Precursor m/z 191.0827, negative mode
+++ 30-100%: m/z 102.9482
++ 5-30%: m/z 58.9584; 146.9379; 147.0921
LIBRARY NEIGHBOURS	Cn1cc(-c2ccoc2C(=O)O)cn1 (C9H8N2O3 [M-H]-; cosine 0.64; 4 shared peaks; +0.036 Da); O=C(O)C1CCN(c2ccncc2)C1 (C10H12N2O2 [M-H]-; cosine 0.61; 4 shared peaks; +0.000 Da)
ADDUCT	[M-H]-
FORMULA	C10H12N2O2
RDBE	6
INSTRUMENT	Orbitrap ID-X
COLLISION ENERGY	NCE 20%
